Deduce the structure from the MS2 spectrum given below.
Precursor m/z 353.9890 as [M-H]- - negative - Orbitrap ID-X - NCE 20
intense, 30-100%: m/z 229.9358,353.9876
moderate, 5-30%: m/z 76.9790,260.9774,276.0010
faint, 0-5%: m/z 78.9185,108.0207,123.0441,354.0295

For [M-H]- the neutral molecule weighs 353.9890 + 1.0073 = 354.9963.
The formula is C14H15BrNO3P (-2.9 ppm, RDBE 8).
Product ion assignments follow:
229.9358 C7H6BrNOP-, loss of C7H8O2
123.0441 C7H7O2-, loss of C7H7BrNOP
76.9790 CH2O2P-, loss of C13H12BrNO
Fragmentation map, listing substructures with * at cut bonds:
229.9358 *P(C)(=O)Nc1cccc(Br)c1
123.0441 *Oc1ccc(OC)cc1
76.9790 *OP(*)(C)=O
The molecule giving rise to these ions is COc1ccc(OP(C)(=O)Nc2cccc(Br)c2)cc1 (C14H15BrNO3P).
